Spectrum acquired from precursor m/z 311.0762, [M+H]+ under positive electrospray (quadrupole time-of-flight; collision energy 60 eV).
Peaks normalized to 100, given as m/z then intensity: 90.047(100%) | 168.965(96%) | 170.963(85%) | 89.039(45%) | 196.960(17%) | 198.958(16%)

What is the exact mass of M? 310.0681. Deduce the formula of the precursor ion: C14H20BrN2O+. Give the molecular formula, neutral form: C14H19BrN2O. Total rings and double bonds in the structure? 6. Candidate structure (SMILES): Cc1c(Br)cccc1C(=O)NCC1CCCNC1.
